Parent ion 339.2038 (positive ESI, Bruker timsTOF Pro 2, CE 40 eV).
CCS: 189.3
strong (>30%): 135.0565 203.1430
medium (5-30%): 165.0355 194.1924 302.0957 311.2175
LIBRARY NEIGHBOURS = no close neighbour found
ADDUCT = [M+Na]+
FORMULA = C19H28N2O2
PRECURSOR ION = C19H28N2NaO2+
SMILES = C1CCCC1n1cccc1C(=O)NC1CCOC2(CCCC2)C1
